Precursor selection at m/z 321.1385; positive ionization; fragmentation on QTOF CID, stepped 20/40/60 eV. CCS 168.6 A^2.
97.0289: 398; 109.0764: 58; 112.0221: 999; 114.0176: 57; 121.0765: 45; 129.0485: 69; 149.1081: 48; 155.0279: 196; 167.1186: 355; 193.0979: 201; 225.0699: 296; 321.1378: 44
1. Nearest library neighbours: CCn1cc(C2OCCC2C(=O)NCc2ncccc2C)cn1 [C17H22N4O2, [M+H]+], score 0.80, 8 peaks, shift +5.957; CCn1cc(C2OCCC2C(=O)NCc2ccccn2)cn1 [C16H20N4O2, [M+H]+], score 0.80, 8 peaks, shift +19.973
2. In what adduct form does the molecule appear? [M+H]+
3. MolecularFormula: C15H20N4O2S
4. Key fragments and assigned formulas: 225.0699 C10H13N2O2S+, 193.0979 C10H13N2O2+, 167.1186 C9H15N2O+, 155.0279 C6H7N2OS+, 129.0485 C5H9N2S+, 112.0221 C5H6NS+, 109.0764 C6H9N2+, 97.0289 C5H5O2+
5. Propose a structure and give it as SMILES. CCn1cc(C2OCCC2C(=O)NC(C)c2nccs2)cn1
